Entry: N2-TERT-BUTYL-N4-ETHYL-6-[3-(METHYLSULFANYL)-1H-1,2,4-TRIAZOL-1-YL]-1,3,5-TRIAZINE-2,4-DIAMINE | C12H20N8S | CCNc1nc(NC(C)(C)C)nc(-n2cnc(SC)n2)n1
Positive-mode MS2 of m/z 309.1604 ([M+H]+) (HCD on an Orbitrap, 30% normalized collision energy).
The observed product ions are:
strong, above 30% of base peak at m/z 253.098.
medium, 5-30% at m/z 158.049 183.045 309.160.
weak, below 5% at m/z 138.077 165.088 180.099 226.087.
